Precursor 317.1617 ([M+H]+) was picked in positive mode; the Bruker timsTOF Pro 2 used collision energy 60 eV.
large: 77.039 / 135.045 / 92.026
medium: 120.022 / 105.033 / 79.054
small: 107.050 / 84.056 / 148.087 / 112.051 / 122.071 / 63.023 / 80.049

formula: C16H20N4O3
smiles: COc1ccccc1C(=O)NCC1CCC(c2nc(C)n[nH]2)O1
